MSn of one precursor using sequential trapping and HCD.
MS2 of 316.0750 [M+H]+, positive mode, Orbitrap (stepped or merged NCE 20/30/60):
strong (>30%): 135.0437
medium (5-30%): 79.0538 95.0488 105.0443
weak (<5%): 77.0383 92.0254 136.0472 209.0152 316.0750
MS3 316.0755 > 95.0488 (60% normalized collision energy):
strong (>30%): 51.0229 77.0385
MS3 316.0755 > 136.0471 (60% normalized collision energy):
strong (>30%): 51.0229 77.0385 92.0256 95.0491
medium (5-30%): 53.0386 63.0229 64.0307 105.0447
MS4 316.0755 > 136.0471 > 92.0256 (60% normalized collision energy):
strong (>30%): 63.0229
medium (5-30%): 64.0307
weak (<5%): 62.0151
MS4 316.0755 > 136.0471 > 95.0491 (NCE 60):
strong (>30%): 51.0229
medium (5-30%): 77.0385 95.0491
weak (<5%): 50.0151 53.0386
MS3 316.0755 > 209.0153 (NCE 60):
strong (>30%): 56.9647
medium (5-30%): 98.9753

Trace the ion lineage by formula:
C15H14N3O3S+ -(C9H7N3O2S)-> C6H7O+
FORMULA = C15H13N3O3S
SMILES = COc1ccccc1C(=O)Nc1nnc(Cc2cccs2)o1
